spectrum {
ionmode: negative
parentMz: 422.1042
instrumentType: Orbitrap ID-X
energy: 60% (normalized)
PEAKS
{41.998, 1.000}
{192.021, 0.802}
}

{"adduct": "[M+Cl]-", "formula": "C20H22ClN3O3", "smiles": "O=C(NC1CC(=O)N(c2ccc(Cl)cc2)C1)N(CCO)Cc1ccccc1"}
